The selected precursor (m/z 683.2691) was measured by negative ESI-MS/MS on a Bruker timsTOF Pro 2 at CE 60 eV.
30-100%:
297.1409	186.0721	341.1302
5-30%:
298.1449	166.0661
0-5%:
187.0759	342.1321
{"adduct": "[2M-H]-", "neutral_mass": "342.1380", "formula": "C19H19FN2O3", "rdbe": "11", "groups": "carboxylic acid; amide; benzene ring; pyridine; piperidine; aryl fluoride", "smiles": "O=C(O)C1CCCN(C(=O)c2cc(C3CC3)nc3ccc(F)cc23)C1", "name": "1-(2-cyclopropyl-6-fluoroquinoline-4-carbonyl)piperidine-3-carboxylic acid"}
